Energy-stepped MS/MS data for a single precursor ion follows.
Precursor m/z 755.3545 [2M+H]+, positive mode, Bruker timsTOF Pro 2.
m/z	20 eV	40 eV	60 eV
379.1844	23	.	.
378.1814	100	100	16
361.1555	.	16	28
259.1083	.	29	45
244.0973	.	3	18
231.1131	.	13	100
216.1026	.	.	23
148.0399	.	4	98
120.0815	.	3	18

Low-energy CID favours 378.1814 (C22H24N3O3+), whereas high-energy CID favours 231.1131 (C13H15N2O2+).
- Which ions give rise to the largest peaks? 378.1814 C22H24N3O3+; 361.1555 C22H21N2O3+; 259.1083 C14H15N2O3+; 244.0973 C14H14NO3+; 231.1131 C13H15N2O2+; 216.1026 C13H14NO2+; 148.0399 C8H6NO2+; 120.0815 C8H10N+
- What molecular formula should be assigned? C22H23N3O3
- State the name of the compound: 3-[4-(2,3-dihydro-1H-indole-1-carbonyl)piperidine-1-carbonyl]benzamide
- 2D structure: NC(=O)c1cccc(C(=O)N2CCC(C(=O)N3CCc4ccccc43)CC2)c1
